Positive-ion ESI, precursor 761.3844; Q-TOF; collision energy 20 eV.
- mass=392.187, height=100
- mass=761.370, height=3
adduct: [2M+Na]+
formula: C20H24FN5O
precursor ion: C40H48F2N10NaO2+
